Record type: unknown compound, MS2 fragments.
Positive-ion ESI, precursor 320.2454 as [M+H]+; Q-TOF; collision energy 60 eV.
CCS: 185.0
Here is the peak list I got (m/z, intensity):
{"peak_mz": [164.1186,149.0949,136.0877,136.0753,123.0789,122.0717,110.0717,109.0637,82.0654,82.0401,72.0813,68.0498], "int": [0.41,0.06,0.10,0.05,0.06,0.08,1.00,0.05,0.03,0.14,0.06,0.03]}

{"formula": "C17H29N5O", "smiles": "CC(C)C(NC(=O)NCC1(CC)CCC1)c1nnc2n1CCC2"}
